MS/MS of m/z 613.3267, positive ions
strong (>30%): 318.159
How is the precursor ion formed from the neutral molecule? [2M+Na]+. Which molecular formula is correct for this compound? C18H21N3O. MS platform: Bruker timsTOF Pro 2. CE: 20 eV. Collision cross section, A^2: 240.5.
